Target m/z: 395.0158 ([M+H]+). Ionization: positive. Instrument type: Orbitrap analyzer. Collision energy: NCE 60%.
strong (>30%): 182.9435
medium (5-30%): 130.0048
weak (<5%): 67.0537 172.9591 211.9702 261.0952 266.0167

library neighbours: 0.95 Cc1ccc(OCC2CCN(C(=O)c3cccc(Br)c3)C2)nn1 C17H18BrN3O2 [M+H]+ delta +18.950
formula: C17H16BrClN2O2
precursor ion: C17H17BrClN2O2+
fragments: 182.9435 C7H4BrO+, 130.0048 C5H5ClNO+
groups: amide, benzene ring, pyridine, piperidine, aryl chloride, aryl bromide
smiles: O=C(c1ccc(Br)cc1)N1CCC(Oc2ccc(Cl)cn2)CC1
